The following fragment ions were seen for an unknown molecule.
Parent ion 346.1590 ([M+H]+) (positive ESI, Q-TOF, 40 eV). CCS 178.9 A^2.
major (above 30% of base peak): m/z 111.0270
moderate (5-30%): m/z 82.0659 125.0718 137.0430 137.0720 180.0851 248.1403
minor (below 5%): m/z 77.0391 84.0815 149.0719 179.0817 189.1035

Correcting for [M+H]+, the parent compound comes out at 346.1590 - 1.0073 = 345.1517 Da.
Elemental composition C18H23N3O2S (+1.8 ppm, RDBE 9), picked from 57 formulas within 10 ppm.
The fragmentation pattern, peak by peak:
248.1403 C13H18N3O2+, loss of C5H6S
180.0851 C10H14NS+, loss of C8H10N2O2
137.0720 C7H9N2O+, loss of C11H15NOS
111.0270 C6H7S+, loss of C12H17N3O2
82.0659 C5H8N+, loss of C13H16N2O2S
The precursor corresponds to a C18H23N3O2S species with structure c1cnc(CNC(C)=O)cc1OC1CCN(CCc2cccs2)C1.
